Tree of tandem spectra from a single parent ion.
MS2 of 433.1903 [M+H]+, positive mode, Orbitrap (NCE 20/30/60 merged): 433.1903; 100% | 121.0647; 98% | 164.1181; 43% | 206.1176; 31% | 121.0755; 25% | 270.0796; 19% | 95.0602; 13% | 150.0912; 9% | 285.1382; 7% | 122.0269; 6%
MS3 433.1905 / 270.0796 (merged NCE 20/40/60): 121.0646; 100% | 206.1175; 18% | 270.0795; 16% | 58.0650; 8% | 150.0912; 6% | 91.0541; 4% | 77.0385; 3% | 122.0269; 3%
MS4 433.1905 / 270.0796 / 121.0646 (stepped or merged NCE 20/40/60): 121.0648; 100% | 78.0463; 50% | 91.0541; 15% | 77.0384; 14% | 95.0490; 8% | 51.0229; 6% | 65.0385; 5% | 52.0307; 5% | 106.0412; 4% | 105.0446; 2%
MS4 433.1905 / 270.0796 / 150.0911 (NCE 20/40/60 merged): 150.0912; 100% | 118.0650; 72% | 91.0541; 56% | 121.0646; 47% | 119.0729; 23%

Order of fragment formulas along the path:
C21H29N4O4S+, minus C9H13N3 gives C12H16NO4S+, minus C4H7NO3S gives C8H9O+
C21H29N4O4S+, minus C9H13N3 gives C12H16NO4S+, minus C3H4O3S gives C9H12NO+
FORMULA	C21H28N4O4S
SMILES	C(CCNC(=O)Cc1ccc(OC)cc1)S(=O)(=O)N1CCN(c2ccccn2)CC1
